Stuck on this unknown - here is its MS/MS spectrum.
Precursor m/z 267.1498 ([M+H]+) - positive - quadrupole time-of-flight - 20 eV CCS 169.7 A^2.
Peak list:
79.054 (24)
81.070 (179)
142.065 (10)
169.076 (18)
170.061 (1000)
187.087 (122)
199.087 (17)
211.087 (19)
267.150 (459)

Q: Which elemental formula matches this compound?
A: C17H18N2O
Q: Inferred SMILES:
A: CC12CC(CN1C(=O)c1ccc(C3(C#N)CC3)cc1)C2
